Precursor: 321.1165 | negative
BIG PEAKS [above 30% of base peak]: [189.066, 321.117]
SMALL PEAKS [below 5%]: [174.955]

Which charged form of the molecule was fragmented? [M-H]-. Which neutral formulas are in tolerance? C15H16F2N4O2 (-1.1 ppm), C18H15FN4O (+2.4 ppm), C18H23FS2 (+3.9 ppm); 27 CHNOPSFCl formulas within 5 ppm. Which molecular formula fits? C15H16F2N4O2. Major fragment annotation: 189.066 C10H9N2O2-. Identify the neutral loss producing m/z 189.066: C5H6F2N2. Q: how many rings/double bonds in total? 9. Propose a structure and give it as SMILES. CNC(=O)c1ccc(C)c(NC(=O)c2cn(C)nc2C(F)F)c1. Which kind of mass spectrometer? Orbitrap ID-X. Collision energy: 20% (normalized).
